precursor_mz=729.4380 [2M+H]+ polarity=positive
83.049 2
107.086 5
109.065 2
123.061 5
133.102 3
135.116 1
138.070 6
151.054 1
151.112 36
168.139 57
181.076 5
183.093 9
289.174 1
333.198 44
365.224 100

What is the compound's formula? C20H29FN2O3
Fragment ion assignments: 365.224 C20H30FN2O3+; 168.139 C10H18NO+; 151.112 C10H15O+
Structure, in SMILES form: C1CC2(CCOCC2)CCC1NC(=O)NCc1ccc(F)c(COC)c1
MS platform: Bruker timsTOF Pro 2
Energy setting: stepped 20/40/60 eV
Collision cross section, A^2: 274.5
